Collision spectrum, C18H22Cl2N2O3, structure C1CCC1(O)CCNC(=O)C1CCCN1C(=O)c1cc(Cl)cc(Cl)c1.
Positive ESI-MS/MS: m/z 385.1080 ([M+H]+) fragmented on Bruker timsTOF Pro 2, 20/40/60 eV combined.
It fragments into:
144.961 14 C6H3Cl2+
172.957 100 C7H3Cl2O+
242.014 47 C11H10Cl2NO+
270.009 36 C12H10Cl2NO2+
287.036 4 C12H13Cl2N2O2+
367.099 24 C18H21Cl2N2O2+
